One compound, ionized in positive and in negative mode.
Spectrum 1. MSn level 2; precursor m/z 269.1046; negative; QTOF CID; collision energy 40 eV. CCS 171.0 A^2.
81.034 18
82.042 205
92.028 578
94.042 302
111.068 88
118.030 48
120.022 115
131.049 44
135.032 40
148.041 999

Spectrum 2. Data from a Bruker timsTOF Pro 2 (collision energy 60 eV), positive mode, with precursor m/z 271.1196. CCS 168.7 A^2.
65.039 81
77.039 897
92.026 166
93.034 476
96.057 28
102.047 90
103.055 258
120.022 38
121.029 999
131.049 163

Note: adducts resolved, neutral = 270.1119 from 269.1046 as [M-H]-; 270.1123 from 271.1196 as [M+H]+.
Formula	C14H14N4O2
Fragments	from the [M+H]+ precursor, 121.029 C7H5O2+; 103.055 C8H7+; 93.034 C6H5O+; 92.026 C4H2N3+; 77.039 C6H5+
Smiles	C#CCOc1ccc(C(=O)NCCc2nnc[nH]2)cc1
